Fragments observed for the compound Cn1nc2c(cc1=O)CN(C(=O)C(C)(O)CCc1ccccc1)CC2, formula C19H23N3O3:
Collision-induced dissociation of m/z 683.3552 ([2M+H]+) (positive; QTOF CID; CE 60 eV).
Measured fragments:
91.054:511[C7H7+] 121.078:30[C7H9N2+] 149.073:34[C8H9N2O+] 164.082:478 166.097:97 166.102:46 192.076:30 194.092:136 342.181:999
